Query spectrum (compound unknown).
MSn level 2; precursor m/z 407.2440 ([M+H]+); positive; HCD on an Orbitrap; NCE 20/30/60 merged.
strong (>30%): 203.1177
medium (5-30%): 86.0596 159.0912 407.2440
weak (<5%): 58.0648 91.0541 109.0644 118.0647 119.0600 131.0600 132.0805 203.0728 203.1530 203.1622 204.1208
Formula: C24H30N4O2
Name: 4-methyl-N-{2-[(4-methylphenyl)imino]-1,2-dimorpholin-4-ylethylidene}aniline
Smiles: Cc1ccc(N=C(C(=Nc2ccc(C)cc2)N2CCOCC2)N2CCOCC2)cc1
